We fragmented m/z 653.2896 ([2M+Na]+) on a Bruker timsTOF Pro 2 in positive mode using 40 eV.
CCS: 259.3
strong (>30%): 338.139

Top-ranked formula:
C16H18FN5O
Interpreted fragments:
338.139 C16H18FN5NaO+
